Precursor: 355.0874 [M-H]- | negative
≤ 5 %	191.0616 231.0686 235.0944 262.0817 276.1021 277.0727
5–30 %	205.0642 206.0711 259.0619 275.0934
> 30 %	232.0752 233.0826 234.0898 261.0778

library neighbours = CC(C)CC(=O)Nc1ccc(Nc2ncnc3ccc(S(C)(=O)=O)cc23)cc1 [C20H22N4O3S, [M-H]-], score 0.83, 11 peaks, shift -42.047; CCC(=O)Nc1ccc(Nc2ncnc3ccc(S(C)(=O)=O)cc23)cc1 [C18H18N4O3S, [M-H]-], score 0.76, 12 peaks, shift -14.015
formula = C17H16N4O3S
fragments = 261.0778 C15H9N4O-; 259.0619 C15H7N4O-; 233.0826 C14H9N4-
smiles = CC(=O)Nc1ccc(Nc2ncnc3ccc(S(C)(=O)=O)cc23)cc1
instrument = Bruker timsTOF Pro 2
collision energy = 60 eV
ccs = 189.8
